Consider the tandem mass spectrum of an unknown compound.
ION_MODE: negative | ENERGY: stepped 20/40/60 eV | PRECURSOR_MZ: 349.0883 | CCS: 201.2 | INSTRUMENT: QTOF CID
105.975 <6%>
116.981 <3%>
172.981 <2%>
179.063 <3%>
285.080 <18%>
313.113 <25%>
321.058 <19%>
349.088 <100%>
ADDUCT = [M-H]-
NEUTRAL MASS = 350.0968
PRECURSOR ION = C16H18ClN4OS-
FRAGMENTS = 321.058 C14H14ClN4OS-, 313.113 C16H17N4OS-
FORMULA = C16H19ClN4OS
SMILES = C(=O)(c1c[nH]nc1-c1ccc(Cl)s1)N1CCN(C2CCC2)CC1
